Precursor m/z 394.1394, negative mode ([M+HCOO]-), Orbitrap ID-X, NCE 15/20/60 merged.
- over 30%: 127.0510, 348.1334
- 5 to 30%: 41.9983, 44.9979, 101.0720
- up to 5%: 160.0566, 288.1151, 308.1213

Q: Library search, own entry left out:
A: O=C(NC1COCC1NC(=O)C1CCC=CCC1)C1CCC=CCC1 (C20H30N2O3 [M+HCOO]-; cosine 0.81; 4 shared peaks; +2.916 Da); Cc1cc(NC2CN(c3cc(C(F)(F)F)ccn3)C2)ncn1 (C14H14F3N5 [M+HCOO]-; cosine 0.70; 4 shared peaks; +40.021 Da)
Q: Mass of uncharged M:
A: 349.1413
Q: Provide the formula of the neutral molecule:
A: C15H19F4N3O2
Q: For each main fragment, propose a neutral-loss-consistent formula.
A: 348.1334 C15H18F4N3O2-, 127.0510 C5H7N2O2-, 101.0720 C4H9N2O-
Q: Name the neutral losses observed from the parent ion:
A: CH2O2 (formic acid from the adduct) to 348.1334
Q: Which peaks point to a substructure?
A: 41.9983 = cyanate
Q: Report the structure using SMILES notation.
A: CCNC(=O)CNC(=O)C(NCC(F)(F)F)c1ccc(F)cc1C
